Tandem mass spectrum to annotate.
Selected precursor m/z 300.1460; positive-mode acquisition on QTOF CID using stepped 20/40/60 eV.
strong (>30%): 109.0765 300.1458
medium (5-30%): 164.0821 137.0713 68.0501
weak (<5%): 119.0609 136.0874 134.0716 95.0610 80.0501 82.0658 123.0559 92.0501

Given [M+H]+, one obtains M = 300.1460 - 1.0073 = 299.1387 Da.
Formula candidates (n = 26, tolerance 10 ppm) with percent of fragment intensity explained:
C15H17N5O2 +1.7 ppm, 100%
C12H18FN5O3 -2.2 ppm, 100%
C13H22N3O3P -3.9 ppm, 100%
C10H18ClN9 +4.5 ppm, 100%
C13H16F3N5 +9.8 ppm, 100%
Tie-break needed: C15H17N5O2 = C10H18ClN9 on fragment coverage. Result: C15H17N5O2 (+1.7 ppm, RDBE 10).
Breaking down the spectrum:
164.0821 C8H10N3O+, loss of C7H8N2O
137.0713 C7H9N2O+, loss of C8H9N3O
119.0609 C7H7N2+, loss of C8H11N3O2
109.0765 C6H9N2+, loss of C9H9N3O2
Structural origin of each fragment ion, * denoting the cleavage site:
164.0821 *Nc1cn(C)nc1-c1ccco1
137.0713 *C(=O)Cc1cn(C)nc1C
109.0765 *Cc1cn(C)nc1C
Structure: Cc1nn(C)cc1CC(=O)Nc1cn(C)nc1-c1ccco1 (C15H17N5O2).
